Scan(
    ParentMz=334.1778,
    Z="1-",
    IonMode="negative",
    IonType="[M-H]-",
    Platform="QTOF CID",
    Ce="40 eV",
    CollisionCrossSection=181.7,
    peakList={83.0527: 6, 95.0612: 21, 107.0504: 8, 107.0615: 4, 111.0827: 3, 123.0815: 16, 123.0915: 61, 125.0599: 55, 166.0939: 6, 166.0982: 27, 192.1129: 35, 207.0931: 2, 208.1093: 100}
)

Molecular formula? C17H25N3O4
2D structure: CCn1nc(C)c(C(=O)NCC2CCC3(CC(C(=O)O)C3)O2)c1C
Title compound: 6-{[(1-ethyl-3,5-dimethyl-1H-pyrazol-4-yl)formamido]methyl}-5-oxaspiro[3.4]octane-2-carboxylic acid
